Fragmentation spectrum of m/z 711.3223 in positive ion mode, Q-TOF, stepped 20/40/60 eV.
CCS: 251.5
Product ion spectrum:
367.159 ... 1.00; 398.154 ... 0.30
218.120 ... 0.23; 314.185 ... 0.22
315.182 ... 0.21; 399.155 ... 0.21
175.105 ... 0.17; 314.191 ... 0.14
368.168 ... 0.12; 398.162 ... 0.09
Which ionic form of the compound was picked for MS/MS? [2M+Na]+. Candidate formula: C15H22F2N4O3.
